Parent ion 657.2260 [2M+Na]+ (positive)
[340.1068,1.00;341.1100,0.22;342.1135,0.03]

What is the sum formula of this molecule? C16H16FN3O3. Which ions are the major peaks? 340.1068 C16H16FN3NaO3+. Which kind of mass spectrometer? Bruker timsTOF Pro 2. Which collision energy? 40 eV. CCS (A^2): 232.3.
